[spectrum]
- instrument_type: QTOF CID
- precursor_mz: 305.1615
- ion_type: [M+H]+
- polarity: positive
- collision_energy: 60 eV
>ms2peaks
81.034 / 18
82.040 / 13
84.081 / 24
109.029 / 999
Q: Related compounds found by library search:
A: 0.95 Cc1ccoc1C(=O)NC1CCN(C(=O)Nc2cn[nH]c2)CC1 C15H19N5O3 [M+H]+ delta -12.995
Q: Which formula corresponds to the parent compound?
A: C15H20N4O3
Q: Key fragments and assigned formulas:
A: 109.029 C6H5O2+
Q: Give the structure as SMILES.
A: C1CCC(c2nc(COC)n[nH]2)N(C(=O)c2ccoc2C)C1
